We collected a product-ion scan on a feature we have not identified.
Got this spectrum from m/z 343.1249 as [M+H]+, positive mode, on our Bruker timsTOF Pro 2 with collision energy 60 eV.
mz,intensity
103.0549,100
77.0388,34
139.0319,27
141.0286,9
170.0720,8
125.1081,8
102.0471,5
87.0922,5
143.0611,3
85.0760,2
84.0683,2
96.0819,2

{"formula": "C16H23ClN2O2S", "smiles": "CC(c1cccc(Cl)c1)N1CCN(C2CCS(=O)(=O)C2)CC1"}
